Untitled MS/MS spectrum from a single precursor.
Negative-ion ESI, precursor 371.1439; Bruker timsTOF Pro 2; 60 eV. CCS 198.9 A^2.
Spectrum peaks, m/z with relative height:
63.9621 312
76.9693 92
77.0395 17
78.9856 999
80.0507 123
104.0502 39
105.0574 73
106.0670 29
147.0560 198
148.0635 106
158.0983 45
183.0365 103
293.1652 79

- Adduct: [M-H]-
- What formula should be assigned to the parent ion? C20H23N2O3S-
- Formula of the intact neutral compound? C20H24N2O3S
- Any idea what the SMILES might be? Cc1ccc(C(=O)NC2CC(C)(C)c3ccccc32)cc1NS(C)(=O)=O
- Assigned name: N-(3,3-dimethyl-2,3-dihydro-1H-inden-1-yl)-3-methanesulfonamido-4-methylbenzamide
